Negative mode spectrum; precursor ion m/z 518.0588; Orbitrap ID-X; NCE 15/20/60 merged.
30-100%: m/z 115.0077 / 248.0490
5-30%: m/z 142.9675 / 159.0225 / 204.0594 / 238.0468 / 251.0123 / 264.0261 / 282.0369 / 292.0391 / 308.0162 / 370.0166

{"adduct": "[M-H]-", "neutral_mass": "519.0665", "precursor_ion": "C16H20N7O7S3-", "fragments": "370.0166 C13H12N3O6S2-, 159.0225 C5H7N2O2S-, 115.0077 C2H3N4S-", "formula": "C16H21N7O7S3", "rdbe": "10", "class": "Lactams / Beta lactams", "groups": "carboxylic acid; amide; lactam; methoxy; primary amine; thioether", "smiles": "COC1(NC(=O)CSCC(N)C(=O)O)C(=O)N2C(C(=O)O)=C(CSc3nnnn3C)CSC21", "name": "Cefminox"}
